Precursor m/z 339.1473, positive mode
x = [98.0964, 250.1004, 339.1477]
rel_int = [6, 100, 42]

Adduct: [M+H]+
Candidate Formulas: C17H23ClN2O3 (+0.9 ppm), C9H21F3N4O6 (-3.8 ppm), C11H23F4N2O3P (+5.3 ppm), C12H19N8O2P (+9.4 ppm); 51 CHNOPSFCl formulas within 10 ppm
Formula: C17H23ClN2O3
Smiles: CN(CC(=O)O)C1CCCN(C(=O)Cc2ccc(Cl)cc2)CC1
Instrument: Bruker timsTOF Pro 2
Collision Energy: 20 eV
Ccs: 172.1
